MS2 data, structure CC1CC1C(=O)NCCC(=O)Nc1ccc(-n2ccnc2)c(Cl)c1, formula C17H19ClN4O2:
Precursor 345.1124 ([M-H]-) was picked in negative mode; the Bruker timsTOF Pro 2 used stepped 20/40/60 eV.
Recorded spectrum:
115.0298 -- 26, 129.0462 -- 21, 156.0574 -- 89 [C9H6N3-], 192.0336 -- 999 [C9H7ClN3-], 246.0449 -- 66 [C12H9ClN3O-], 345.1127 -- 841 [C17H18ClN4O2-]
Collision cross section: 189.5
